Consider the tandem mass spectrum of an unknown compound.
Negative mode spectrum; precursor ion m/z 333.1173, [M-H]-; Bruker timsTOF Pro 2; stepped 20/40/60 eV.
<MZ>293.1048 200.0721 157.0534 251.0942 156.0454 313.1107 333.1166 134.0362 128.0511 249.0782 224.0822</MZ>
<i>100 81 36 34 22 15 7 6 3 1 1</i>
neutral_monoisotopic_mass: 334.1241
Precursor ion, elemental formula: C16H15F2N4O2-
Which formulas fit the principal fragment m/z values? 313.1107 C16H14FN4O2-; 293.1048 C16H13N4O2-; 251.0942 C14H11N4O-; 156.0454 C10H6NO-; 134.0362 C6H4N3O-
What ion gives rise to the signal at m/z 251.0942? C14H11N4O-
Which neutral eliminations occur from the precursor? FH (hydrogen fluoride) to 313.1107
Give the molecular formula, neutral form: C16H16F2N4O2
Count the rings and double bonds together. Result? 10
Groups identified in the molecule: amide; benzene ring; pyrazole
Structure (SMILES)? CC(=O)N1CCc2cc(C(=O)Nc3c(C(F)F)n[nH]c3C)ccc21
